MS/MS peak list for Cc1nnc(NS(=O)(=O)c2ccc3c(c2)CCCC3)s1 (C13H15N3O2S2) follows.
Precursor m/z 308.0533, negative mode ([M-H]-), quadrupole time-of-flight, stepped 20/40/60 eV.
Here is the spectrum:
308.054 999 C13H14N3O2S2-
235.055 906
195.048 64 C10H11O2S-
227.021 54
171.093 41
103.969 34
113.005 29 C5H5OS-
143.061 27
